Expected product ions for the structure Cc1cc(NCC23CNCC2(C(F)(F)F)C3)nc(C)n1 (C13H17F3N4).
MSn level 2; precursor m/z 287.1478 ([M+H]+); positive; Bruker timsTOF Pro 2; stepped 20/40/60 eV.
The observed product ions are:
'80.0500','3'; '83.0608','4'; '94.0655','3'; '95.0296','3'; '97.0452','3'; '107.0608','2'; '108.0684','2'; '109.0763','3'; '115.0358','3'; '124.0872','25'; '136.0874','11'; '144.0625','3'; '164.0686','4'; '258.1217','4'; '270.1218','2'; '287.1485','100'
